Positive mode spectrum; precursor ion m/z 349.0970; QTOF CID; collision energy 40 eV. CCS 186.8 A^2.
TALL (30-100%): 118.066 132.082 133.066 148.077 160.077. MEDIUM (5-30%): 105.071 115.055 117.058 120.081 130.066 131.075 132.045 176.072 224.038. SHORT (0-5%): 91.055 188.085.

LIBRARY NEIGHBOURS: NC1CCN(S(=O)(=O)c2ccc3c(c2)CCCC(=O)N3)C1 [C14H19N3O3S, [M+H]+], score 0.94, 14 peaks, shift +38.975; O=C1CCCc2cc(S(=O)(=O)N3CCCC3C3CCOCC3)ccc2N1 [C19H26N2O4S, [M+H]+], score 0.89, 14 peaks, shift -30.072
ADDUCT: [M+H]+
CANDIDATE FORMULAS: C15H16N4O4S (+1.4 ppm), C8H13F5N8S (-2.0 ppm), C13H18F5O3P (-4.7 ppm), C17H20ClF3S (-8.4 ppm); 107 CHNOPSFCl formulas within 10 ppm
FORMULA: C15H16N4O4S
PRECURSOR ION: C15H17N4O4S+
DIAGNOSTIC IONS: 91.055 = benzyl/tropylium
RDBE: 10
GROUPS: lactam, sulfonamide, benzene ring
SMILES: O=C1CCCc2cc(S(=O)(=O)Nc3nnc(C4CC4)o3)ccc2N1
NAME: N-(5-cyclopropyl-1,3,4-oxadiazol-2-yl)-2-oxo-2,3,4,5-tetrahydro-1H-1-benzazepine-7-sulfonamide
